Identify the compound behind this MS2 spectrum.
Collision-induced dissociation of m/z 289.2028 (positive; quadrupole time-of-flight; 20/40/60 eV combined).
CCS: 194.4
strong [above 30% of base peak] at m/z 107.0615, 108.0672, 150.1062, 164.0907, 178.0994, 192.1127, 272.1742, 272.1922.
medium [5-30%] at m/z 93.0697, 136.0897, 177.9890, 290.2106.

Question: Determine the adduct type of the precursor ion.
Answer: [M+H]+
Question: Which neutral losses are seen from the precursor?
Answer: H3N (ammonia) to 272.1742
Question: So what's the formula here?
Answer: C16H24N4O
Question: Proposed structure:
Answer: Cn1cc(C2NC(=O)CCC2NCC2CC=CCC2)cn1
Question: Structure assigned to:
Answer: (5R,6S)-5-{[(cyclohex-3-en-1-yl)methyl]amino}-6-(1-methyl-1H-pyrazol-4-yl)piperidin-2-one
